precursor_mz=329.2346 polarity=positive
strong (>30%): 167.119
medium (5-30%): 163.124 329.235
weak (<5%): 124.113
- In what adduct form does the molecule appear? [M+H]+
- Formula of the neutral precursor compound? C19H28N4O
- Exercise: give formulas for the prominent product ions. 167.119 C9H15N2O+; 163.124 C10H15N2+
- What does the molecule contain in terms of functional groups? tertiary amine, aniline nitrogen, urea, benzene ring, piperidine, piperazine
- Proposed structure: C=CCN1CCC(NC(=O)N2CCN(c3ccccc3)CC2)CC1
- Identify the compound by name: 4-phenyl-N-[1-(prop-2-en-1-yl)piperidin-4-yl]piperazine-1-carboxamide
- MS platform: Bruker timsTOF Pro 2
- CE: 20 eV
- Collision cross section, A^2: 187.7
